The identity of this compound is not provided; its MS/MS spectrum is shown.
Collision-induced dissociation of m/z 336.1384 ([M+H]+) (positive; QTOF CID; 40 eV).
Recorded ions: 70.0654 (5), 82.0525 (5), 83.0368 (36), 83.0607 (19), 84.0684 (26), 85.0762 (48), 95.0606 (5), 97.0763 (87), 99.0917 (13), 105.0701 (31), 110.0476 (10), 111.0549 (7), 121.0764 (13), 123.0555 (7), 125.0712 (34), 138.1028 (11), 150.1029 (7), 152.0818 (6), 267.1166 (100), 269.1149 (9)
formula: C16H21N3O3S
smiles: c1(C)ccc(S(=O)(=O)N2CCN(Cc3ccon3)CC2)c(C)c1
